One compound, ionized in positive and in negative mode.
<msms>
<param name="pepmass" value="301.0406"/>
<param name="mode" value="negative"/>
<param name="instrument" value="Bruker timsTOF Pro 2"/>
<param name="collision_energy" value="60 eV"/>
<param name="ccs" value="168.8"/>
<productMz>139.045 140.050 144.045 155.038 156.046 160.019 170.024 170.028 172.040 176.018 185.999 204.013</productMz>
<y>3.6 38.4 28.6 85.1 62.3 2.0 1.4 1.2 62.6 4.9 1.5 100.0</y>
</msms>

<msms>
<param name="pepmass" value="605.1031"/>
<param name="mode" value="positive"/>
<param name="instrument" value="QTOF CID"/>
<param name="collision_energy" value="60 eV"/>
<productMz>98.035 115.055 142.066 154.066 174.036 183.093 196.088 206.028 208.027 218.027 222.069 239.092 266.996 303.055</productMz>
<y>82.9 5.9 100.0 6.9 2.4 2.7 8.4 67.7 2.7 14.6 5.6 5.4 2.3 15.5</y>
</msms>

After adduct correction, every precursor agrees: 302.0479 from 301.0406 as [M-H]-, 302.0479 from 605.1031 as [2M+H]+.
Formula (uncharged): C13H10N4O3S
MS2 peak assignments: from the [M-H]- precursor, 204.013 C10H6NO2S-; 176.018 C9H6NOS-; 140.050 C10H6N-
Which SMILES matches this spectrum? O=c1nc(CN2c3cccc4cccc(c34)S2(=O)=O)[nH][nH]1
